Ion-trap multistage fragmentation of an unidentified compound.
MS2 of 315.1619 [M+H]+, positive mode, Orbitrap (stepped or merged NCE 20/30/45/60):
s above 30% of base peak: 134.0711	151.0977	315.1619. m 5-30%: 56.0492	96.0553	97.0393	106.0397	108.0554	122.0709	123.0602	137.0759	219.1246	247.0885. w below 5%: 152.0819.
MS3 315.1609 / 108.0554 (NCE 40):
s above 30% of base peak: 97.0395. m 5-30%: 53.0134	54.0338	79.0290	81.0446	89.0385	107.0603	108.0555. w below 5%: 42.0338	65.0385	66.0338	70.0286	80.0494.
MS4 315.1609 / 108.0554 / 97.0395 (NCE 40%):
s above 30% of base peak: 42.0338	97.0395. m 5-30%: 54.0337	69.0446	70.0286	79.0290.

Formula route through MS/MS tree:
C17H20FN4O+, minus C12H14FNO gives C5H6N3+
1. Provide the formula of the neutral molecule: C17H19FN4O
2. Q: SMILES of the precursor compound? Cc1ccc(CCC(=O)N2CC(Nc3ncccn3)C2)cc1F
